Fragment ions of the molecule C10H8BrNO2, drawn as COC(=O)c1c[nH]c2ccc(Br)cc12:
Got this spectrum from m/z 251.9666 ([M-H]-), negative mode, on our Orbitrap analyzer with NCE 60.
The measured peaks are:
78.9187[100%] = Br-
192.9536[15%] = C8H4BrN-
219.9409[4%] = C9H3BrNO-
251.9673[3%] = C10H7BrNO2-
